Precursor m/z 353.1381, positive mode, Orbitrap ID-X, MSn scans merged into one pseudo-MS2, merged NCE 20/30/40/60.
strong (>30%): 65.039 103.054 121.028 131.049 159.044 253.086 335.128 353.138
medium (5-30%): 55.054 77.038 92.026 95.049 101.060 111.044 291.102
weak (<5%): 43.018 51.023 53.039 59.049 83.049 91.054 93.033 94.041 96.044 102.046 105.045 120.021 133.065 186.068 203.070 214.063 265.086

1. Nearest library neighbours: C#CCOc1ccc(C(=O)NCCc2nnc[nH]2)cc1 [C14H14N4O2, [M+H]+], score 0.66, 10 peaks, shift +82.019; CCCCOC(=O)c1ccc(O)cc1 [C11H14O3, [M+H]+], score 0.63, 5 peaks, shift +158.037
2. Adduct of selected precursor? [M+H]+
3. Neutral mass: 352.1311
4. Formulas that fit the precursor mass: C21H20O5 (-0.7 ppm), C12H22FN4O5P (-1.0 ppm), C13H25Cl2F3N2O (+3.5 ppm); 42 CHNOPSFCl formulas within 5 ppm
5. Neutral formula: C21H20O5
6. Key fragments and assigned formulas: 253.086 C16H13O3+, 121.028 C7H5O2+, 65.039 C5H5+
7. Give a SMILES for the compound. c1cc(OCCCCC(=O)O)ccc1C(=O)c1ccc(OCC#C)cc1
